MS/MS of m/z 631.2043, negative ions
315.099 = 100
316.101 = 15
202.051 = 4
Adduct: [2M-H]-
Neutral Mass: 316.1059
Formula: C16H16N2O5
Smiles: Cc1nc(-c2ccccc2)oc1C(=O)N1CCOCC1C(=O)O
Instrument: Bruker timsTOF Pro 2
Collision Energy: 20 eV
Ccs: 231.9
